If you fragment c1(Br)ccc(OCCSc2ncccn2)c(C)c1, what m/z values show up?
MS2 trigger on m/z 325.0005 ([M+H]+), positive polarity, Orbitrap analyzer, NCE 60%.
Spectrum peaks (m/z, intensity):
> 30 %: 80.0496,139.0329 [C6H7N2S+] | 5–30 %: 71.9903,81.0447 [C4H5N2+],81.0574,98.0061,112.0218,113.0170 [C4H5N2S+]
